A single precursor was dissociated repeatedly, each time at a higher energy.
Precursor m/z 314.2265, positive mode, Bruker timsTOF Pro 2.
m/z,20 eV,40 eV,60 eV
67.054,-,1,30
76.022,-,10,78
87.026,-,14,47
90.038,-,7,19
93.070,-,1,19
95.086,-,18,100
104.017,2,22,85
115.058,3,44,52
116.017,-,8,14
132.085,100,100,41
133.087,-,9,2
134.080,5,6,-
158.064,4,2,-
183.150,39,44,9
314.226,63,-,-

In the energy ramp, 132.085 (C6H14NS+) starts as the base peak and 95.086 (C7H11+) ends as it.
1. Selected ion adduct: [M+H]+
2. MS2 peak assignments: 183.150 C10H19N2O+, 132.085 C6H14NS+, 116.017 C4H6NOS+, 115.058 C6H11S+, 104.017 C3H6NOS+, 95.086 C7H11+, 93.070 C7H9+, 90.038 C3H8NS+
3. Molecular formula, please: C16H31N3OS
4. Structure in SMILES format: CC1CCSCCN1C(=O)NC1CCC(CN(C)C)CC1
